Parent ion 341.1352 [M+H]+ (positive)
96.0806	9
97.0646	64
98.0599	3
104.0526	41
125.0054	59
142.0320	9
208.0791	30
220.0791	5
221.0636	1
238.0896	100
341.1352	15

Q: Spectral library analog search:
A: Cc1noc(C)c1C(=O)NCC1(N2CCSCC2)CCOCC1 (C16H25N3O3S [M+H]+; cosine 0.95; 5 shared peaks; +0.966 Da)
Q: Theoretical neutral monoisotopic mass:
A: 340.1279
Q: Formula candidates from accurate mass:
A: C16H24N2O2S2 (0.0 ppm), C14H18F2N6S (-0.7 ppm), C21H18F2O2 (+1.3 ppm), C13H25FN2O3S2 (-3.3 ppm), C14H29O3PS2 (-4.9 ppm); 35 CHNOPSFCl formulas within 5 ppm
Q: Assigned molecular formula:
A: C16H24N2O2S2
Q: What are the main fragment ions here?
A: 238.0896 C12H16NO2S+, 208.0791 C11H14NOS+, 125.0054 C6H5OS+, 104.0526 C4H10NS+, 97.0646 C6H9O+
Q: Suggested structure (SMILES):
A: Cc1csc(C(=O)NCC2(N3CCSCC3)CCOCC2)c1
Q: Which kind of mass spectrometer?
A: Orbitrap ID-X
Q: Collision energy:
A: NCE 30
